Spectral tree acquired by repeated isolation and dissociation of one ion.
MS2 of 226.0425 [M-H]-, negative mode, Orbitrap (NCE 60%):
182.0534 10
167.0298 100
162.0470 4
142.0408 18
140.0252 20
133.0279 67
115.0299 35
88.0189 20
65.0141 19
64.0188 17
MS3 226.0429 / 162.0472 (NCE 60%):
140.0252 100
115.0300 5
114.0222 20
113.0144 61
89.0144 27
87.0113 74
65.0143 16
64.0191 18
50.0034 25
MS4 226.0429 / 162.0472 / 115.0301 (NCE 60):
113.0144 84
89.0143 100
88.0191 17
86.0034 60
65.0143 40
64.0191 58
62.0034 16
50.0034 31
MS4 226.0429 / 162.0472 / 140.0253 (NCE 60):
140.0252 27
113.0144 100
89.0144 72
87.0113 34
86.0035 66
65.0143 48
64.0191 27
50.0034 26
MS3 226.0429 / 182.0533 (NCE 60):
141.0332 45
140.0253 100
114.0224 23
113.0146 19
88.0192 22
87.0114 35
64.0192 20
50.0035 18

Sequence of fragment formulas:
C9H6F2N3O2-, minus CHFO2 gives C8H5FN3-, minus CH2FN gives C7H3N2-
C9H6F2N3O2-, minus CHFO2 gives C8H5FN3-, minus FH3 gives C8H2N3-
C9H6F2N3O2-, minus CO2 gives C8H6F2N3-
Assigned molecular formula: C9H7F2N3O2
Which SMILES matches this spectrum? c1c(C(=O)O)c(C(F)F)nc2cnn(C)c12
